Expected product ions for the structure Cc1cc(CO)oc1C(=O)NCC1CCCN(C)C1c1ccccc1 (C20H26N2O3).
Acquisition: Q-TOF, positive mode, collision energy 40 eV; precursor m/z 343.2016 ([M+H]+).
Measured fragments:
abundant (30-100%)	139.040
less abundant (5-30%)	91.055	131.086	176.144
low abundance (0-5%)	83.050	97.089	129.070	188.144
